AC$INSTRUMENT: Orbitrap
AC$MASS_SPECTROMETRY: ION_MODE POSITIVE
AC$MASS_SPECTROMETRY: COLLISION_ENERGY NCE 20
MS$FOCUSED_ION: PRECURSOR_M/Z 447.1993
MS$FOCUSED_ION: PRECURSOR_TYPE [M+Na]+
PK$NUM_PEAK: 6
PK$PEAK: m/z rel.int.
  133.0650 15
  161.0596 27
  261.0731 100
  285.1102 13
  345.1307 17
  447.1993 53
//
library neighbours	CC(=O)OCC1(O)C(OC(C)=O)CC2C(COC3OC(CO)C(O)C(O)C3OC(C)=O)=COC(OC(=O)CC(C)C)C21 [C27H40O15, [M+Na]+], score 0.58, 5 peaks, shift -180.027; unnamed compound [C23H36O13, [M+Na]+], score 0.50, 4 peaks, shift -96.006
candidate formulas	C22H32O8 (+0.9 ppm), C21H36ClF2O2P (-2.1 ppm), C23H34ClFN2S (-3.4 ppm), C17H33ClF4N2O3 (-3.5 ppm), C13H31F3N6O4S (+5.0 ppm); 57 CHNOPSFCl formulas within 5 ppm
formula	C22H32O8
fragments	345.1307 C17H22NaO6+; 285.1102 C15H18NaO4+; 261.0731 C12H14NaO5+; 161.0596 C10H9O2+; 133.0650 C9H9O+
class	Monoterpenoids
smiles	C(C)(C)CC(=O)OC1OC=C(COC(=O)CC(C)C)C2CC(OC(C)=O)C3(CO3)C12
name	Didrovaltrate
